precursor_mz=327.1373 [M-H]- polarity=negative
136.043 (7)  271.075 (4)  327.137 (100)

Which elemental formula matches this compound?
C15H24N2O4S
Structure, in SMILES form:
CCCCS(=O)(=O)NCC1CCN(C(=O)c2ccoc2)CC1
Instrument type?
Orbitrap ID-X
Energy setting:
20% (normalized)
